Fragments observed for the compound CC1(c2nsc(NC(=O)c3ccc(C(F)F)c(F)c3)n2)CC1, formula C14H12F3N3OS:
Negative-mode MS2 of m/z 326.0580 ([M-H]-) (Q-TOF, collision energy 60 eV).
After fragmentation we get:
85.0074:6 105.0141:24[C7H2F-] 118.0102:3[C7HFN-] 125.0207:49[C7H3F2-] 130.0101:10 138.0161:20[C7H2F2N-] 145.0260:36 150.0160:21[C8H2F2N-] 170.0220:16[C8H3F3N-] 173.0153:50 193.0219:100 213.0281:47
